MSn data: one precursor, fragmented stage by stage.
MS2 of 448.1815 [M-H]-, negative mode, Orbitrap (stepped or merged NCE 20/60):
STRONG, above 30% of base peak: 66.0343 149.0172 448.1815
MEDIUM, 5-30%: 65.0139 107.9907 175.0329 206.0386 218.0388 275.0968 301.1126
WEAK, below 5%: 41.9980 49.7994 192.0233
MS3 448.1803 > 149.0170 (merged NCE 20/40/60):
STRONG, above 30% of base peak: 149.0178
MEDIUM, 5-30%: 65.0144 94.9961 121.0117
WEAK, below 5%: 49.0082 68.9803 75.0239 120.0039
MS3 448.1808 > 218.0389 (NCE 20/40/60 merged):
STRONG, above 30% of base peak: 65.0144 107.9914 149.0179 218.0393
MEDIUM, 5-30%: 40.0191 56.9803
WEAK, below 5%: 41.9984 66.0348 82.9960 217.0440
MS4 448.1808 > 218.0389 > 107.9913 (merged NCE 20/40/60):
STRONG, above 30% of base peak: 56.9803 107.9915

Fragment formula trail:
C24H26N5O2S- -(C17H21N3O2)-> C7H5N2S-
C24H26N5O2S- -(C14H18N2O)-> C10H8N3OS-
Formula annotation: C24H27N5O2S. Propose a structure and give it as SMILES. O=C(c1cc(-c2cccs2)[nH]n1)N1CCCN(C2CCN(Cc3ccccc3)C2=O)CC1. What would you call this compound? 1-BENZYL-3-{4-[3-(THIOPHEN-2-YL)-1H-PYRAZOLE-5-CARBONYL]-1,4-DIAZEPAN-1-YL}PYRROLIDIN-2-ONE.
